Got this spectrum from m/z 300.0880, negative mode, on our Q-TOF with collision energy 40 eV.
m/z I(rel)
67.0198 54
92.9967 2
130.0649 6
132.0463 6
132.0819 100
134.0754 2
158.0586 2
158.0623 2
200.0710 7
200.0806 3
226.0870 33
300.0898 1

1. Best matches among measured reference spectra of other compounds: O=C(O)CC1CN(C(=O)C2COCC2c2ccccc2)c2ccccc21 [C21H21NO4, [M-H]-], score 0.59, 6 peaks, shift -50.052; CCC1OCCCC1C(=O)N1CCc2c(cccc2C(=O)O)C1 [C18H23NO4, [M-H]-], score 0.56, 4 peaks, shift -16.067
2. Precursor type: [M-H]-
3. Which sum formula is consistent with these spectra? C16H15NO5
4. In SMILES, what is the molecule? O=C(Nc1ccc(C2CC2C(=O)O)cc1)c1coc(CO)c1
